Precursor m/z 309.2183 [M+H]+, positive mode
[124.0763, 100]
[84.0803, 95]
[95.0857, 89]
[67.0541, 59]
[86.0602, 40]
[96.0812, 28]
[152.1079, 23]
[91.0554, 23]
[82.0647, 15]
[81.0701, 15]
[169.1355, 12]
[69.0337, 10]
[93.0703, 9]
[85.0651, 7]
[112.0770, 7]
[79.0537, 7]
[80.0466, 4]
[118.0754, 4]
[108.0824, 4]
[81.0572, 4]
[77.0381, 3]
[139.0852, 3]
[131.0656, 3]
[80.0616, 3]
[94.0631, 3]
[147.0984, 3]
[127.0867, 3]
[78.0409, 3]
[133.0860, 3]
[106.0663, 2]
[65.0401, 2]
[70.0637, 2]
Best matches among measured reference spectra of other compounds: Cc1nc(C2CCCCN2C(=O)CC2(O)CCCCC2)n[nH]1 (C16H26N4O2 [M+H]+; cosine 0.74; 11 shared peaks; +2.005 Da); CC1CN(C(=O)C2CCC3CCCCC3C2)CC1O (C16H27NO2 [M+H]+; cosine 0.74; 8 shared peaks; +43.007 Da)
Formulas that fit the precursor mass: C14H29FN2O4 (-0.4 ppm), C16H33ClO3 (-2.6 ppm), C17H28N2O3 (+3.3 ppm), C17H28F4 (-5.5 ppm); 15 CHNOPSFCl formulas within 10 ppm
So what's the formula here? C17H28N2O3
Product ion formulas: 124.0763 C7H10NO+, 95.0857 C7H11+, 84.0803 C5H10N+
Structurally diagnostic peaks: 84.0803 = tetrahydropyridinium (piperidine type)
Which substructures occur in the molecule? amide; lactam; alcohol; piperidine
Identify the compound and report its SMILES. C1CC(N2CCCC2=O)CCN1C(=O)C(O)C1CCCCC1
Instrument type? Bruker timsTOF Pro 2
Which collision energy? 60 eV
Collision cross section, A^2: 174.8
